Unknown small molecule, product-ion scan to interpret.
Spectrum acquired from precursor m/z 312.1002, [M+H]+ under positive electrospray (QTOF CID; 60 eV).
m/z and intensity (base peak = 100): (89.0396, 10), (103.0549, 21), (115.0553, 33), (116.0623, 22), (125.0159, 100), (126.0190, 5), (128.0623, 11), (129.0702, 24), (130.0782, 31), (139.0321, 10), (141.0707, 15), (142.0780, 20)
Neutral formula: C15H18ClNO4
Which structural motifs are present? carboxylic acid; amide; benzene ring; aryl chloride
Inferred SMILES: CC(NC(=O)C1(c2ccccc2Cl)CCOCC1)C(=O)O
